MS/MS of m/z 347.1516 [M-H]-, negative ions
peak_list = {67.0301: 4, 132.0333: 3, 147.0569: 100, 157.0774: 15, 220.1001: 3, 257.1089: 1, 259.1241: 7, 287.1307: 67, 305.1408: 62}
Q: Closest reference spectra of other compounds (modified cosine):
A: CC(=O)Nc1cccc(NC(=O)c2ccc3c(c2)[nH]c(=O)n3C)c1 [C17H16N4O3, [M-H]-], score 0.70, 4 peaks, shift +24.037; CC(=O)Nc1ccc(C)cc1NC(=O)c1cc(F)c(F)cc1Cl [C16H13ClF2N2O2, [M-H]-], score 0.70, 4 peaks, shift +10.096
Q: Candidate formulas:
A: C12H22ClFN8O (-0.1 ppm), C20H20N4O2 (+0.7 ppm), C14H27F3O4S (+1.9 ppm), C15H20F4N4O (+4.5 ppm), C17H24N4O2S (-9.0 ppm); 62 CHNOPSFCl formulas within 10 ppm
Q: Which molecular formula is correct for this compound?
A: C20H20N4O2
Q: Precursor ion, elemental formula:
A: C20H19N4O2-
Q: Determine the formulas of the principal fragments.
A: 305.1408 C18H17N4O-, 287.1307 C18H15N4-, 147.0569 C8H7N2O-
Q: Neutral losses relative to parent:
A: C2H2O (ketene) to 305.1408
Q: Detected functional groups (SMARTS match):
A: amide, benzene ring, pyrazole
Q: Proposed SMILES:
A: CC(=O)Nc1ccc(C)cc1NC(=O)c1ccc(Cn2cccn2)cc1
Q: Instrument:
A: Bruker timsTOF Pro 2
Q: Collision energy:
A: 40 eV
Q: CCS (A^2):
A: 194.2
